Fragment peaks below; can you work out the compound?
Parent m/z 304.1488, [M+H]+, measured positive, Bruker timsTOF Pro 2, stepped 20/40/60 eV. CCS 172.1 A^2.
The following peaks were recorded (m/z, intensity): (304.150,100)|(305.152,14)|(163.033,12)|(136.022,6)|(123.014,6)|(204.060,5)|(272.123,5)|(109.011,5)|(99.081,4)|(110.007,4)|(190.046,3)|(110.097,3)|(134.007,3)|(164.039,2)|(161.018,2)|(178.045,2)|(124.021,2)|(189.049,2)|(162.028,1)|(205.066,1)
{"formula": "C16H21N3OS", "groups": "methoxy; thiophene", "smiles": "c1csc(-c2cncc(N3CCCC(C)(OC)CC3)n2)c1", "name": "4-methoxy-4-methyl-1-[6-(thiophen-2-yl)pyrazin-2-yl]azepane"}
